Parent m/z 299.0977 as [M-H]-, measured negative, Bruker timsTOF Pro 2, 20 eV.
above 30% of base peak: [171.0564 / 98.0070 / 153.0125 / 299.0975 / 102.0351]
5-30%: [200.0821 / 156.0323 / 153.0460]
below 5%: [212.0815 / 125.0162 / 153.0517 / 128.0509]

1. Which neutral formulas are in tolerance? C15H16N4OS (+1.6 ppm), C13H21N2O2PS (-3.9 ppm), C11H16N4O6 (-6.7 ppm), C8H13FN10S (+6.8 ppm); 42 CHNOPSFCl formulas within 10 ppm
2. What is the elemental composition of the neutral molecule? C15H16N4OS
3. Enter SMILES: Cc1csc(CNC(=O)NC(C)c2ccc(C#N)cc2)n1
